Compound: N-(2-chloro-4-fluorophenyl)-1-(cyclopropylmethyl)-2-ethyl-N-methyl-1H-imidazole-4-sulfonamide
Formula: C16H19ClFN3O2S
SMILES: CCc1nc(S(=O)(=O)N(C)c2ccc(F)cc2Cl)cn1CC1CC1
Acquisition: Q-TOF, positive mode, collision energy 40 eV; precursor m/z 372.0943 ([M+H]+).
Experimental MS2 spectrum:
+++, above 30% of base peak: 159.0249
++, 5-30%: 149.1078 158.0175 213.0701
Collision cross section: 180.6
